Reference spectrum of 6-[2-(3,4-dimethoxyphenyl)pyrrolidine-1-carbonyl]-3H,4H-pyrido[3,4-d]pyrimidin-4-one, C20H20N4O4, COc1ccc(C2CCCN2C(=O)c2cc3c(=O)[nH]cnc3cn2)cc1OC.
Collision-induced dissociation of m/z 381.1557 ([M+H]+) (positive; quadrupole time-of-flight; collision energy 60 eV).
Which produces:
+++ (above 30% of base peak): 146.0355 145.0655 160.0892
++ (5-30%): 117.0705 159.0811 161.0604 129.0701 115.0549 144.0576 91.0548 133.0652 116.0628
CCS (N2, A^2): 186.2
